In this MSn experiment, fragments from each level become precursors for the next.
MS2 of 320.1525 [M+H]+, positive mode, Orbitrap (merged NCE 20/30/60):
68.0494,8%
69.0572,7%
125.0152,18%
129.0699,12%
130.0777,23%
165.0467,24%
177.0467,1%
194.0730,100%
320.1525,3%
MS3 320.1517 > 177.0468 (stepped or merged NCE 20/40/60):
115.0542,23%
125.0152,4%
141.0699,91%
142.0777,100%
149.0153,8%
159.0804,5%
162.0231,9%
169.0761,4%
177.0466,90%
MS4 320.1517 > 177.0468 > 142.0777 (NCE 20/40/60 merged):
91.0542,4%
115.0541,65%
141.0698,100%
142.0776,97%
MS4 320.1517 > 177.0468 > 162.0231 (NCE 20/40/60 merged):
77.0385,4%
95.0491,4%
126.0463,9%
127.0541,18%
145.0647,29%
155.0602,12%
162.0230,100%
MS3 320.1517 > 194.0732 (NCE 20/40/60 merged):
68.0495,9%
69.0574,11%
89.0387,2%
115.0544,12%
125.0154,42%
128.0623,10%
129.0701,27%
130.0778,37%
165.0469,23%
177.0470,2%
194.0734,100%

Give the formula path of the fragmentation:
C17H23ClN3O+ -(C6H13N3O)-> C11H10Cl+ -(Cl)-> C11H10+
C17H23ClN3O+ -(C6H13N3O)-> C11H10Cl+ -(CH3)-> C10H7Cl+
C17H23ClN3O+ -(C6H10N2O)-> C11H13ClN+
formula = C17H22ClN3O
smiles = CC(C)(C)c1nnc(CN2CCCC2c2ccccc2Cl)o1
